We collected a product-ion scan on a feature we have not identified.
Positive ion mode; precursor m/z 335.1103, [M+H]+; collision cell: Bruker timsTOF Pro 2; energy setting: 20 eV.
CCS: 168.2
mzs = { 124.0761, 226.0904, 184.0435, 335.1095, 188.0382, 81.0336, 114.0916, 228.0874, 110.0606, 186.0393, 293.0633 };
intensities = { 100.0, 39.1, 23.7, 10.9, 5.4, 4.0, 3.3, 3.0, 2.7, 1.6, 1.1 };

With [M+H]+ as the ion type, we get M = 335.1103 - 1.0073 = 334.1030.
Of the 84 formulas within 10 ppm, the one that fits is C13H22N2O4S2 (+2.8 ppm, RDBE 4).
Fragment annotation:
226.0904 C11H16NO2S+, loss of C2H7NO2S
188.0382 C7H10NO3S+, loss of C6H13NOS
184.0435 C8H10NO2S+, loss of C5H13NO2S
114.0916 C6H12NO+, loss of C7H11NO3S2
81.0336 C5H5O+, loss of C8H18N2O3S2
Best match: CC(C)N(C)C(=O)CSCc1ccc(S(=O)(=O)N(C)C)o1 [C13H22N2O4S2]
